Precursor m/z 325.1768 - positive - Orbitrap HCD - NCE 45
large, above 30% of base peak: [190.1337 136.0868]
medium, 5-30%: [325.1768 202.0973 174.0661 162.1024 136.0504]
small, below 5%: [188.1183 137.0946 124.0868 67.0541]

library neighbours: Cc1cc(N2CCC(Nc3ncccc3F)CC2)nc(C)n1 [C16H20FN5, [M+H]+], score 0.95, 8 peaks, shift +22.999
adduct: [M+H]+
candidate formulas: C13H25FN2O6 (-0.4 ppm), C17H20N6O (-1.0 ppm), C22H22F2 (+1.7 ppm), C19H23F3O (-1.8 ppm), C9H22ClFN10 (-1.9 ppm); 17 CHNOPSFCl formulas within 5 ppm
formula: C17H20N6O
fragments: 190.1337 C11H16N3+, 136.0868 C7H10N3+, 136.0504 C6H6N3O+
smiles: CCc1cc(N2CCC(n3c(=O)[nH]c4cccnc43)CC2)ncn1
